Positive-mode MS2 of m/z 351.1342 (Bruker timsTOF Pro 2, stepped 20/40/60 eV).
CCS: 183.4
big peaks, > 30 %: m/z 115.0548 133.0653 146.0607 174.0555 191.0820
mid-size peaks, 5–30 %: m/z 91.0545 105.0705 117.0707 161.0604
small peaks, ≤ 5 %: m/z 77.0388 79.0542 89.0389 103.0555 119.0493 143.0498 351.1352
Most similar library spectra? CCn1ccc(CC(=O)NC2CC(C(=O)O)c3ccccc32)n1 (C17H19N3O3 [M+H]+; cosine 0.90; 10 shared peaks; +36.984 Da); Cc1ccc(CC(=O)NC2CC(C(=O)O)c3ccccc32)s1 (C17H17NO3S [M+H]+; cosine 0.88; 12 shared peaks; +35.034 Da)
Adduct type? [M+H]+
What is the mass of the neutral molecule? 350.1267
Candidate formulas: C13H23F4O4P (-0.2 ppm), C20H18N2O4 (+0.8 ppm), C15H21F3N2O2S (-1.9 ppm), C15H18F4N2O3 (+4.5 ppm), C10H19ClF4N6O (+6.9 ppm); 88 CHNOPSFCl formulas within 10 ppm
Identify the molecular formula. C20H18N2O4
Exercise: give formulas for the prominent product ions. 146.0607 C9H8NO+; 133.0653 C9H9O+; 115.0548 C9H7+
Telltale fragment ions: 91.0545 = benzyl/tropylium
What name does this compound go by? 3-[2-(1-oxo-2,3-dihydro-1H-isoindol-2-yl)acetamido]-2,3-dihydro-1H-indene-1-carboxylic acid
In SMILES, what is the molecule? O=C(CN1Cc2ccccc2C1=O)NC1CC(C(=O)O)c2ccccc21
